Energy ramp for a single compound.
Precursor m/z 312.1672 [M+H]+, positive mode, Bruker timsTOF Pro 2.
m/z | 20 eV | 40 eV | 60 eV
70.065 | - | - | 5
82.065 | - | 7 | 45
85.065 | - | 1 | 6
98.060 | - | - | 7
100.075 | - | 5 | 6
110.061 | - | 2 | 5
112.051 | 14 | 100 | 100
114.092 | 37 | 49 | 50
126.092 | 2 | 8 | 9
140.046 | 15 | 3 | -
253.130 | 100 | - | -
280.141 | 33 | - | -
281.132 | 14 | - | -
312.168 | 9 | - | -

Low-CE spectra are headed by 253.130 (C11H17N4O3+); high-CE spectra are headed by 112.051 (C4H6N3O+).
Note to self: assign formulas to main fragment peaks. 280.141 C12H18N5O3+, 253.130 C11H17N4O3+, 140.046 C5H6N3O2+, 114.092 C6H12NO+, 112.051 C4H6N3O+, 82.065 C5H8N+. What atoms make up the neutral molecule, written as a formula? C13H21N5O4. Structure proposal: CNC(=O)C1(COC)CCCN1C(=O)Cn1ncn(C)c1=O.
